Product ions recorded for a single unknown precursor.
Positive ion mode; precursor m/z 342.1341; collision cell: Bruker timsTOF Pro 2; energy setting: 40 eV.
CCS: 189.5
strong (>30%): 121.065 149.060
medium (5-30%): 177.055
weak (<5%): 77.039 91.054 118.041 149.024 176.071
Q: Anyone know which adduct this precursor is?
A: [M+H]+
Q: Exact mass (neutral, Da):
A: 341.1263
Q: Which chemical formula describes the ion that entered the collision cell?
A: C19H20NO5+
Q: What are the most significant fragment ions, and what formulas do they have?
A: 177.055 C10H9O3+; 149.060 C9H9O2+; 121.065 C8H9O+
Q: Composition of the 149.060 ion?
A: C9H9O2+
Q: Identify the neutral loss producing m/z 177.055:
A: C9H11NO2
Q: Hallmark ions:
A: 91.054 = benzyl/tropylium; 77.039 = phenyl
Q: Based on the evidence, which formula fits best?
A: C19H19NO5
Q: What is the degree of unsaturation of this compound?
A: 11
Q: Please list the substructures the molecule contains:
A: ester; amide; methoxy; benzene ring
Q: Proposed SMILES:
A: c12cc(C(=O)NCc3ccc(C(=O)OC)cc3)ccc1OCCCO2
